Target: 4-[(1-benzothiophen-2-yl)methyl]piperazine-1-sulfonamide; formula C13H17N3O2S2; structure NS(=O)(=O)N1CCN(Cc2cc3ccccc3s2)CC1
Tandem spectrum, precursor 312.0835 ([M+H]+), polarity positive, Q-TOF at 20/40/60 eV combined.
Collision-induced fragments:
**LARGE [> 30 %]** 147.027
**MEDIUM [5–30 %]** 233.111
**SMALL [≤ 5 %]** 103.055
Ion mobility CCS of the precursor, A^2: 171.3
